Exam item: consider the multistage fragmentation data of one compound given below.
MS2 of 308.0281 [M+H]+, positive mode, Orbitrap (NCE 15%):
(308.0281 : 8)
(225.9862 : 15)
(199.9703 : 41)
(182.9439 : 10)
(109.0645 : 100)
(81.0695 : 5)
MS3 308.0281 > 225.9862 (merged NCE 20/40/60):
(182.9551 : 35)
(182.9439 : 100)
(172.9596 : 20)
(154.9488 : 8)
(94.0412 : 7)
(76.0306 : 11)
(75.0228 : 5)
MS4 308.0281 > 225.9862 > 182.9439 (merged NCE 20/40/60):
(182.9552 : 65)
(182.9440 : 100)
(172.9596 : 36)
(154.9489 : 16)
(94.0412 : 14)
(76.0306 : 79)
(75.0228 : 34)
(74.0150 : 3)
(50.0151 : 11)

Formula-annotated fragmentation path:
C14H15BrNO2+ -(C5H6O)-> C9H9BrNO+ -(C2H5N)-> C7H4BrO+
Formula	C14H14BrNO2
Smiles	CC(Cc1ccoc1)NC(=O)c1cccc(Br)c1
Name	3-bromo-N-[1-(furan-3-yl)propan-2-yl]benzamide
